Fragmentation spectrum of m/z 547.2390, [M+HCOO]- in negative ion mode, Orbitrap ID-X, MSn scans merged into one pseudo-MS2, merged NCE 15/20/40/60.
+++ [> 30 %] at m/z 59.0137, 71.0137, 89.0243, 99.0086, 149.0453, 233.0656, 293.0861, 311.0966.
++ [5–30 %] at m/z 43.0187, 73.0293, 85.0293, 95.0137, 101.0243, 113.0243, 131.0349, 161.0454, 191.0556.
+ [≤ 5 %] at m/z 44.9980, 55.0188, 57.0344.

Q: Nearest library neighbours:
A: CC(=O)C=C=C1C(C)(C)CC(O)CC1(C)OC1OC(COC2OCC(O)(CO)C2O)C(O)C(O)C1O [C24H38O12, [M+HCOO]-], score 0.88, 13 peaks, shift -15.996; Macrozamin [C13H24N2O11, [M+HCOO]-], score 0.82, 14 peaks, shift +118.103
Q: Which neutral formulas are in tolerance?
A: C24H38O11 (-1.2 ppm), C20H37ClF6N2O3 (+2.2 ppm), C17H34F3N8O4P (+3.0 ppm), C26H33ClF2N6 (-3.1 ppm), C26H40F2O3S2 (+4.2 ppm); 118 CHNOPSFCl formulas within 5 ppm
Q: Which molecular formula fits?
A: C24H38O11
